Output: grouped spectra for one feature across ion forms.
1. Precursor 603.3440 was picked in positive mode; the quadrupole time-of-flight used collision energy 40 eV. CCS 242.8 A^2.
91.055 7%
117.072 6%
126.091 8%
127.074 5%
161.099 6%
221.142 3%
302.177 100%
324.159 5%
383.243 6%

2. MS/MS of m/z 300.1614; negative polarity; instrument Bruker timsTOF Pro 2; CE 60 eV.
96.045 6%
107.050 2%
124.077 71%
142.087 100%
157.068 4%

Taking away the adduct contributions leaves 301.1684 from 603.3440 as [2M+H]+; 301.1687 from 300.1614 as [M-H]-.
Question: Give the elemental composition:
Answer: C18H23NO3
Question: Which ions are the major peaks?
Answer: from the [2M+H]+ precursor, 302.177 C18H24NO3+; 127.074 C7H11O2+; 126.091 C7H12NO+; 91.055 C7H7+
Question: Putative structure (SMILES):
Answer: C=CC(CC(=O)NC1CCC(C(=O)O)CC1)c1ccccc1
